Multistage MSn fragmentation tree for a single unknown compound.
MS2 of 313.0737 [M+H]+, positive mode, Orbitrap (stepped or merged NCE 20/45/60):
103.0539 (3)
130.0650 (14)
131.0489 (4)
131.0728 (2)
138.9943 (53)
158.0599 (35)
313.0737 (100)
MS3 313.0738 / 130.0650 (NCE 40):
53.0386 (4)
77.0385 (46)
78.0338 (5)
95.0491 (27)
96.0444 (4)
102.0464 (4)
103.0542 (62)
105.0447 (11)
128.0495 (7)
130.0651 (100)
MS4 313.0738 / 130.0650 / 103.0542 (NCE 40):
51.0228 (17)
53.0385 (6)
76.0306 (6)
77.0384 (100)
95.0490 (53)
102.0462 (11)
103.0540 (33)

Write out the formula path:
C17H14ClN2O2+, minus C8H6ClNO2 gives C9H8N+, minus CHN gives C8H7+
{"formula": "C17H13ClN2O2", "smiles": "O=C(NCc1ccc(-c2ccco2)nc1)c1ccccc1Cl"}
